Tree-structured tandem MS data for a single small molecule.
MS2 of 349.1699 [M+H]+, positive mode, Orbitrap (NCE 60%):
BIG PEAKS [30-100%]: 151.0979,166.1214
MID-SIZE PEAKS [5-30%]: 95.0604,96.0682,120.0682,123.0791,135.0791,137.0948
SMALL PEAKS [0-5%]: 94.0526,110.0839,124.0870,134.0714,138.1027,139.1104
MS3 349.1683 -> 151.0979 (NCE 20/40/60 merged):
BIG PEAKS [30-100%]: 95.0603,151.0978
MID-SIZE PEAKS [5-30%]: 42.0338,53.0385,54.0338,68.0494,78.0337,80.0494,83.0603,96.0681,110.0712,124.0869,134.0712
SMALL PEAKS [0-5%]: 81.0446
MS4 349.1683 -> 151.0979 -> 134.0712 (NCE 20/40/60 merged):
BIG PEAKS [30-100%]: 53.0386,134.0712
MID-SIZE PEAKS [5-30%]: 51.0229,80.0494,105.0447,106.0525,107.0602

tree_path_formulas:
C17H25N4O2S+ -(C10H14O2S)-> C7H11N4+ -(H3N)-> C7H8N3+
What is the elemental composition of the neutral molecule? C17H24N4O2S. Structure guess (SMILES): Cc1cc(C)c(S(=O)(=O)Nc2c(C)nc(N(C)C)nc2C)cc1C.
